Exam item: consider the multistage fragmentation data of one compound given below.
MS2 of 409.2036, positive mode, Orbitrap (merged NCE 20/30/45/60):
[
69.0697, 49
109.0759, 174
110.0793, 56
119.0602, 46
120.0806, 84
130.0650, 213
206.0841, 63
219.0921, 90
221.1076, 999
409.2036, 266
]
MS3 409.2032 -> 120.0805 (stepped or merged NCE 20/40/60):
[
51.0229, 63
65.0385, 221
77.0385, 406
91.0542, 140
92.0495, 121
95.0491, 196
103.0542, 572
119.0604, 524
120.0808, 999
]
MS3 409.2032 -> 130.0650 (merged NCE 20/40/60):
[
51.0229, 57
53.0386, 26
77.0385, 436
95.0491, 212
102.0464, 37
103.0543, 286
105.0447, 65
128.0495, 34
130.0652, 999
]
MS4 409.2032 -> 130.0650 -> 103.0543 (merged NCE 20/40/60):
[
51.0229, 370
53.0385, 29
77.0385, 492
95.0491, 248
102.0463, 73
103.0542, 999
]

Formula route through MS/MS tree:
C26H25N4O+ -(C18H15N3O)-> C8H10N+
C26H25N4O+ -(C17H17N3O)-> C9H8N+ -(CHN)-> C8H7+
Adduct	[M+H]+
Formula	C26H24N4O
Smiles	O=C(CCn1ccc2ccccc21)NC(Cc1ccccc1)c1nc2ccccc2[nH]1
